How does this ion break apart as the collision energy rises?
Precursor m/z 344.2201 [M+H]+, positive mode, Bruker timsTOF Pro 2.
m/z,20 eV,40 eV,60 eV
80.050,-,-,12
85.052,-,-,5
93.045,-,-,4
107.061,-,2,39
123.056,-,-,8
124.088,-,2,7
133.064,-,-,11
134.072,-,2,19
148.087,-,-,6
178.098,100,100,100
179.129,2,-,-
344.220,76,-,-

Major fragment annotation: 178.098 C9H12N3O+, 134.072 C7H8N3+, 107.061 C6H7N2+. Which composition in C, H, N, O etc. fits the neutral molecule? C17H25N7O. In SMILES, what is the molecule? CCc1nc2n(n1)CC(NCc1cnc(N3CCOCC3)nc1)CC2.
